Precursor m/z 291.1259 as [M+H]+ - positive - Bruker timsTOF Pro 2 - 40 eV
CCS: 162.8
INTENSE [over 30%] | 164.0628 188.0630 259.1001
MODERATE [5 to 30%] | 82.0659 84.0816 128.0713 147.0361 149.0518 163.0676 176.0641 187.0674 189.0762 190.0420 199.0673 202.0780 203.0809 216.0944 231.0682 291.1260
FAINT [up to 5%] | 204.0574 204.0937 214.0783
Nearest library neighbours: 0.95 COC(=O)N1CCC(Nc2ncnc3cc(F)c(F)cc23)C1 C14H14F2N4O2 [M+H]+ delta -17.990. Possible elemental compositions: C8H21Cl2FN6 (-0.9 ppm), C14H15FN4O2 (+2.5 ppm), C9H16ClFN8 (+5.4 ppm), C9H21F2N2O4P (-7.2 ppm); 29 CHNOPSFCl formulas within 10 ppm. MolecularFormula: C14H15FN4O2. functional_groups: methoxy, carbamate, benzene ring, pyrrolidine, pyrimidine, aryl fluoride. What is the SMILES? COC(=O)N1CCC(Nc2ncnc3ccc(F)cc23)C1.
